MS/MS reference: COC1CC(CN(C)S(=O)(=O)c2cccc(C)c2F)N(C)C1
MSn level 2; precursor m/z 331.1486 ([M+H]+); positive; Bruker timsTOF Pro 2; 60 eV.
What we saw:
+++ 30-100% at m/z 82.066 [C5H8N+].
++ 5-30% at m/z 80.050 [C5H6N+], 81.058 [C5H7N+], 84.081 [C5H10N+], 94.066 [C6H8N+], 96.081 [C6H10N+], 97.078 [C5H9N2+], 109.046 [C7H6F+], 114.092 [C6H12NO+], 128.108 [C7H14NO+].
+ 0-5% at m/z 79.055 [C6H7+], 84.045 [C4H6NO+], 85.065 [C5H9O+], 98.061 [C5H8NO+], 100.076 [C5H10NO+], 113.084 [C6H11NO+].
